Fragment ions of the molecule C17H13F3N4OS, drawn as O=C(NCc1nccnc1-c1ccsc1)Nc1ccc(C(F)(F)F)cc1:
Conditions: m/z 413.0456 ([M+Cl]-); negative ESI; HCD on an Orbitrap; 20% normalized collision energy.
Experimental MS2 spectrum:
dominant (> 30 %): 160.0370, 216.0226 | intermediate (5–30 %): 190.0437, 377.0678 | minor (≤ 5 %): 413.0437
